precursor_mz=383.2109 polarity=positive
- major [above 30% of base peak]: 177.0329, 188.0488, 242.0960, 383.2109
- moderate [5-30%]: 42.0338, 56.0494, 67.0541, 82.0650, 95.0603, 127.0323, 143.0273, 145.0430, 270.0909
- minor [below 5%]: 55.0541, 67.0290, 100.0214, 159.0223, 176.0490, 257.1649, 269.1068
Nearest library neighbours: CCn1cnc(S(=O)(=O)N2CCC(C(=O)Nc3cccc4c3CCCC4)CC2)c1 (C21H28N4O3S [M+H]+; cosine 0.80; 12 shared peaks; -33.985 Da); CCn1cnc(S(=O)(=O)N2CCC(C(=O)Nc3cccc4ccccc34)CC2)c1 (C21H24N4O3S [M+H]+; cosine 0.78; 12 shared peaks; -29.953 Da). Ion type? [M+H]+. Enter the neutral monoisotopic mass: 382.2039. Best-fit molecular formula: C18H30N4O3S. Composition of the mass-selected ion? C18H31N4O3S+. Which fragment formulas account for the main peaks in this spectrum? 270.0909 C11H16N3O3S+; 242.0960 C10H16N3O2S+; 188.0488 C6H10N3O2S+; 95.0603 C5H7N2+; 56.0494 C3H6N+. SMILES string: CCn1cnc(S(=O)(=O)N2CCC(C(=O)NC3CCCCCC3)CC2)c1. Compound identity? N-cycloheptyl-1-[(1-ethyl-1H-imidazol-4-yl)sulfonyl]piperidine-4-carboxamide. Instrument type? Orbitrap ID-X, MSn scans merged into one pseudo-MS2. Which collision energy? merged NCE 20/40/45/60.
